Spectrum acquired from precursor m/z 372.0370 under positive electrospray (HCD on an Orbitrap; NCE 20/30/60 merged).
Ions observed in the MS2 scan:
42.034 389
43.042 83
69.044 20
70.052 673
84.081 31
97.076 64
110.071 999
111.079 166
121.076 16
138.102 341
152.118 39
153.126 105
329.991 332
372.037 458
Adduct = [M+H]+
Neutral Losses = C3H6 (propene) to 329.991
Formula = C14H18BrN3O2S
Groups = aniline nitrogen; sulfonamide; benzene ring; pyrazole; aryl bromide
Smiles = Cc1nn(C(C)C)c(C)c1NS(=O)(=O)c1ccc(Br)cc1
